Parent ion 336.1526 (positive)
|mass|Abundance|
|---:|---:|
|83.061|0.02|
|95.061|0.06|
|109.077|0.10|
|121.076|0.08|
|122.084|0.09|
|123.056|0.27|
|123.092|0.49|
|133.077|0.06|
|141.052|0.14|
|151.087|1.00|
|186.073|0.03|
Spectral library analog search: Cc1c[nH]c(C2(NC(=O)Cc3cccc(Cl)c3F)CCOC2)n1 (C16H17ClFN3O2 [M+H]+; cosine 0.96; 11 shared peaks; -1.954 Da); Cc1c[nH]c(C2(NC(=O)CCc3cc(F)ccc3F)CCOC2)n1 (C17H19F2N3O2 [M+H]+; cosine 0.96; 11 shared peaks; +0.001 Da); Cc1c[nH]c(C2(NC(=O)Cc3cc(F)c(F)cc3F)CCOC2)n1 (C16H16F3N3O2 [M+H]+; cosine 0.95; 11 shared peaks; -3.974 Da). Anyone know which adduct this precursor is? [M+H]+. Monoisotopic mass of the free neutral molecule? 335.1445. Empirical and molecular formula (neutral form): C17H19F2N3O2. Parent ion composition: C17H20F2N3O2+. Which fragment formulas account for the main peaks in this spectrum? 141.052 C8H7F2+, 123.092 C7H11N2+, 123.056 C6H7N2O+, 122.084 C7H10N2+, 109.077 C6H9N2+. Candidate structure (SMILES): Cc1c[nH]c(C2(NC(=O)CCc3cccc(F)c3F)CCOC2)n1. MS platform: Bruker timsTOF Pro 2. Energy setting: 40 eV. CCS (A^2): 170.4.
